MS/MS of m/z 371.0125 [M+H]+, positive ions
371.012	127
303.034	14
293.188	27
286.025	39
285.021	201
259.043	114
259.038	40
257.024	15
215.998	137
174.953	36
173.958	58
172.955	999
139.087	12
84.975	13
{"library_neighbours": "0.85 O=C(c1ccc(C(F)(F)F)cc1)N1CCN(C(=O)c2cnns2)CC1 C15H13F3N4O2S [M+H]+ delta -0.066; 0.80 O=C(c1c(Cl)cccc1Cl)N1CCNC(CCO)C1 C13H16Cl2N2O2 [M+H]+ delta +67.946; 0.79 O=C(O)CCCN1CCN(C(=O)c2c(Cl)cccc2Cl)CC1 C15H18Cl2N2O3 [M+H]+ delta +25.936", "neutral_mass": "370.0058", "candidate_formulas": "C14H12Cl2N4O2S (-1.6 ppm), C10H14Cl2F2O8 (+5.0 ppm), C11H9ClF2N2O8 (+9.9 ppm); 191 CHNOPSFCl formulas within 10 ppm", "formula": "C14H12Cl2N4O2S", "fragments": "215.998 C9H8Cl2NO+, 172.955 C7H3Cl2O+", "smiles": "O=C(c1cc(Cl)cc(Cl)c1)N1CCN(C(=O)c2cnns2)CC1", "instrument": "Bruker timsTOF Pro 2", "collision_energy": "20 eV", "ccs": "188.2"}
